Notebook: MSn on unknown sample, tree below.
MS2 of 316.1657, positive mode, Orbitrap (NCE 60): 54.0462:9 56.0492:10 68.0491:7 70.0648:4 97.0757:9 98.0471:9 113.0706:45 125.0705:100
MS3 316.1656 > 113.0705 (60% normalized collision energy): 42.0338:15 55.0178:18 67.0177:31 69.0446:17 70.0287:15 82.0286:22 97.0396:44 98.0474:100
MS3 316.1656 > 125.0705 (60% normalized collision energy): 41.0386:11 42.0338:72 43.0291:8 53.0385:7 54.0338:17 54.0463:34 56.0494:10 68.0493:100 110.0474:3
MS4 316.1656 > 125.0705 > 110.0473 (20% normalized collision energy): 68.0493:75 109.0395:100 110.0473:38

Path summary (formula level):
C17H22N3O3+ -(C12H13NO2)-> C5H9N2O+
C17H22N3O3+ -(C11H13NO2)-> C6H9N2O+ -(CH3)-> C5H6N2O+
The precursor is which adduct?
[M+H]+
What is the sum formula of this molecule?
C17H21N3O3
Elucidated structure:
COc1nn(C)cc1CNC(=O)C1(c2ccccc2)CC(O)C1
